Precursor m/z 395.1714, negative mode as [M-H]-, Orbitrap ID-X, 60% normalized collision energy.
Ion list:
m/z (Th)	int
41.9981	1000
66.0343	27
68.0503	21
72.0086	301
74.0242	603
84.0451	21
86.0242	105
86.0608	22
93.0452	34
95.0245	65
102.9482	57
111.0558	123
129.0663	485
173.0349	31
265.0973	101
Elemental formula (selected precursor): C21H23N4O4-. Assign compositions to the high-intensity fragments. 129.0663 C5H9N2O2-, 111.0558 C5H7N2O-, 74.0242 C2H4NO2-, 72.0086 C2H2NO2-, 41.9981 CNO-. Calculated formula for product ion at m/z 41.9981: CNO-. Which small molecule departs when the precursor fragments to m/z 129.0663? C16H14N2O2. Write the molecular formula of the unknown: C21H24N4O4. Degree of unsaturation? 12. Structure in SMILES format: Cc1ccc(C(=O)Nc2cccc(CNC(=O)N3CCOC(C(N)=O)C3)c2)cc1.
